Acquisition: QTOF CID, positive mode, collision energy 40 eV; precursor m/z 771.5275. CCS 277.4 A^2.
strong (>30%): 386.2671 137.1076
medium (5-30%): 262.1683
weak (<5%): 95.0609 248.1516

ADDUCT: [2M+H]+
FORMULA: C20H31N7O
GROUPS: amide, secondary amine, pyrrolidine, pyrazole, pyrimidine
SMILES: N(C)C(=O)c1nc(C)c(C)c(N2CCC(NCc3cn(C(C)C)nc3C)C2)n1
